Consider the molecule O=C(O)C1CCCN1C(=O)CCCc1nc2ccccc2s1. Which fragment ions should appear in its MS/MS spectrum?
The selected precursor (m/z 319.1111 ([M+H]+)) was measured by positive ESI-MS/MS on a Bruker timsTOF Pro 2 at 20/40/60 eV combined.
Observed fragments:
[204.049,999][C11H10NOS+] [176.053,716][C10H10NS+] [319.112,251][C16H19N2O3S+] [148.022,153][C8H6NS+] [109.012,63] [162.038,40][C9H8NS+] [150.037,23][C8H8NS+] [222.059,23]
CCS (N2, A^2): 170.9
